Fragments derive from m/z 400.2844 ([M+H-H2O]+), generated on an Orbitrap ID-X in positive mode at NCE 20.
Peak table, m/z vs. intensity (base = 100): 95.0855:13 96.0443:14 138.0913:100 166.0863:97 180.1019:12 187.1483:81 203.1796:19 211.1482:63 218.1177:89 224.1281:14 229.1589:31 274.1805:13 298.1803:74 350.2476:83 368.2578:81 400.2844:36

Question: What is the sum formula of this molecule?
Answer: C25H39NO4
Question: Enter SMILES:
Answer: C1CCC(O)C(OC)CC(=O)C23C(=O)NC(CC(C)C)C2C(C)C(C)=CC3C=C1C
